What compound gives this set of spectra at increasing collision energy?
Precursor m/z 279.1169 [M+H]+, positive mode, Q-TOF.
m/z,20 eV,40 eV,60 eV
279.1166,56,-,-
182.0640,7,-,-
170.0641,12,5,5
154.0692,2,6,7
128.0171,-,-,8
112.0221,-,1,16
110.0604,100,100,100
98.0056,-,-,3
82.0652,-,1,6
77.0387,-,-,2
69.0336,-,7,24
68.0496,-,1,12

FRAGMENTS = 170.0641 C8H12NOS+, 112.0221 C5H6NS+, 110.0604 C6H8NO+, 68.0496 C4H6N+
FORMULA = C14H18N2O2S
SMILES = Cc1nc(Cn2c3c(sc2=O)CC(C)CC3)oc1C
